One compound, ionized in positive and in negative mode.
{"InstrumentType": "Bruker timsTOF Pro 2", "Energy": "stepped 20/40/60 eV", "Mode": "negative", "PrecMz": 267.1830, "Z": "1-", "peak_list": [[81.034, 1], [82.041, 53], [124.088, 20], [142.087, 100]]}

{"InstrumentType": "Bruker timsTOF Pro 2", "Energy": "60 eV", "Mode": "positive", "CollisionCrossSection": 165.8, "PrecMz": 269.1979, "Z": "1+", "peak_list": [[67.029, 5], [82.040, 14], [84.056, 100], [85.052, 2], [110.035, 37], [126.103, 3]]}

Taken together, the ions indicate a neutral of 268.1903 from 267.1830 as [M-H]-; 268.1906 from 269.1979 as [M+H]+.
FORMULA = C13H24N4O2
FRAGMENTS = from the [M+H]+ precursor, 110.035 C4H4N3O+; 84.056 C3H6N3+; 82.040 C3H4N3+; 67.029 C3H3N2+
SMILES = C(C)(C)(C)C(CO)NC(=O)Nc1ccnn1CCC
